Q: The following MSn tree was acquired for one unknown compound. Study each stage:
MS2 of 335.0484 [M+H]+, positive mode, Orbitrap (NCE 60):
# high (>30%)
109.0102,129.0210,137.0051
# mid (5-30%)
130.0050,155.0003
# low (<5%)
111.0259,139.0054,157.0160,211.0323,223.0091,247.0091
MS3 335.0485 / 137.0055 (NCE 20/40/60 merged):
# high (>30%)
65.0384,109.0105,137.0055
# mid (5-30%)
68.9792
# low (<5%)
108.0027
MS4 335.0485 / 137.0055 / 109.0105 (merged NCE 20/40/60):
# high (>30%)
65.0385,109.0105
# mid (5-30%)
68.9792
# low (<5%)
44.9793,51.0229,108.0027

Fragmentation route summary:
C13H12ClN6OS+, minus C6H7ClN6 gives C7H5OS+, minus CO gives C6H5S+
Question: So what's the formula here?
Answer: C13H11ClN6OS
Question: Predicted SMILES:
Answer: O=C(CC(c1ccsc1)n1cnnn1)Nc1ccc(Cl)cn1
